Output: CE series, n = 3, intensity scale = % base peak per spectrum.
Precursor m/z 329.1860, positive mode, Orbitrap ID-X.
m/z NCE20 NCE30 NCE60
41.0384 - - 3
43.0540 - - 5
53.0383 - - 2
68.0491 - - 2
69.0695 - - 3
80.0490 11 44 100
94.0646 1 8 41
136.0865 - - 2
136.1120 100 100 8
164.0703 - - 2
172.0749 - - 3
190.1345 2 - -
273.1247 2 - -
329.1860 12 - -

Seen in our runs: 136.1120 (C9H14N+) tops the low-energy scan, 80.0490 (C5H6N+) tops the high-energy scan.
Adduct: [M+H]+
Fragments: 136.1120 C9H14N+; 94.0646 C6H8N+; 80.0490 C5H6N+
Formula: C19H24N2O3
Smiles: CC(C)CC(C(=O)Nc1ccc2c(c1)OCCCO2)n1cccc1
